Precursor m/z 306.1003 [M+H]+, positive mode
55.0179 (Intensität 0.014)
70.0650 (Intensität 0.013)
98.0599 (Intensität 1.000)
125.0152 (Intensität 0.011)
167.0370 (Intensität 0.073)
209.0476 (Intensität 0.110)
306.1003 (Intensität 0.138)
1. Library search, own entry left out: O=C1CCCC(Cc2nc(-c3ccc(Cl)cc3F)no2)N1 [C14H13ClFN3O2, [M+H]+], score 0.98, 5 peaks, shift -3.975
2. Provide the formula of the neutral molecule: C15H16ClN3O2
3. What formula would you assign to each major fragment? 209.0476 C10H10ClN2O+, 167.0370 C8H8ClN2+, 98.0599 C5H8NO+
4. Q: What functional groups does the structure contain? lactam; benzene ring; aryl chloride
5. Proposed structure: O=C1CCCC(Cc2nc(Cc3cccc(Cl)c3)no2)N1
6. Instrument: Orbitrap ID-X
7. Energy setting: NCE 20
